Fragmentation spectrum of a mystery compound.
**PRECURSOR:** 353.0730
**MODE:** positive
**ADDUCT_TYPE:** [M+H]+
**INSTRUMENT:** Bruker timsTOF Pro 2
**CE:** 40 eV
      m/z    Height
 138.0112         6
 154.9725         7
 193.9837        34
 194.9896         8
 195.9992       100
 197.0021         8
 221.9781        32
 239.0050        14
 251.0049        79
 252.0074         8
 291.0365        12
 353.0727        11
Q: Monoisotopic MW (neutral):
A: 352.0648
Q: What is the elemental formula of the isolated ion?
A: C16H18ClN2O3S+
Q: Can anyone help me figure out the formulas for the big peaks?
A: 291.0365 C14H12ClN2OS+; 251.0049 C11H8ClN2OS+; 239.0050 C10H8ClN2OS+; 221.9781 C10H5ClNOS+; 195.9992 C9H7ClNS+; 193.9837 C9H5ClNS+
Q: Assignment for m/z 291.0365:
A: C14H12ClN2OS+
Q: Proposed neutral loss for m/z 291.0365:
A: C2H6O2
Q: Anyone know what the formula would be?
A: C16H17ClN2O3S
Q: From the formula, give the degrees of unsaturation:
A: 9
Q: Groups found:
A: amide, alcohol, benzene ring, thiazole, aryl chloride
Q: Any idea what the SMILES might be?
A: CC1OCCC1(O)CNC(=O)c1cnc(-c2ccccc2Cl)s1
